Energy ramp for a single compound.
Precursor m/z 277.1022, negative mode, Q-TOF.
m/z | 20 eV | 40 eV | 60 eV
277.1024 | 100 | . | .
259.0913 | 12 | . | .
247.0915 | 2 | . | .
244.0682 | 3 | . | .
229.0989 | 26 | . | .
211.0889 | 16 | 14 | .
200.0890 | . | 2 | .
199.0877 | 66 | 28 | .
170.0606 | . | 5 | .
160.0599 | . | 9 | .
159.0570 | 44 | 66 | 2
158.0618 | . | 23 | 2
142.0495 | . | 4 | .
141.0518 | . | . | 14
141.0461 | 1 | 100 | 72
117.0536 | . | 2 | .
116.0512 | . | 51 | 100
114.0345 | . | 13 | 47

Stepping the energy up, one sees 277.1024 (C14H17N2O2S-) lose its lead to 116.0512 (C8H6N-).
Q: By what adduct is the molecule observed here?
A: [M-H]-
Q: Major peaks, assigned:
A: 259.0913 C14H15N2OS-, 229.0989 C13H13N2O2-, 211.0889 C13H11N2O-, 199.0877 C12H11N2O-, 159.0570 C9H7N2O-, 158.0618 C10H8NO-, 141.0461 C9H5N2-, 116.0512 C8H6N-
Q: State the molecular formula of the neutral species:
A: C14H18N2O2S
Q: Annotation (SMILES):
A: O=C(NC(C)C(CO)SC)c1cccc2cc[nH]c12
Q: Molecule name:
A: N-[4-hydroxy-3-(methylsulfanyl)butan-2-yl]-1H-indole-7-carboxamide
